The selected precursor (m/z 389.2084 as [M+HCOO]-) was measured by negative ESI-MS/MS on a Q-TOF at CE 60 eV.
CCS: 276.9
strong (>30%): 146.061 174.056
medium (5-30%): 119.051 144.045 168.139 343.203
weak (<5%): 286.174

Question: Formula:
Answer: C20H28N2O3
Question: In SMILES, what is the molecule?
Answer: CC(NC(=O)CC1CCC(C)(C)CC1)c1ccc2c(c1)NC(=O)CO2
Question: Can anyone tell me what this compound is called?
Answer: 2-(4,4-dimethylcyclohexyl)-N-[1-(3-oxo-3,4-dihydro-2H-1,4-benzoxazin-6-yl)ethyl]acetamide
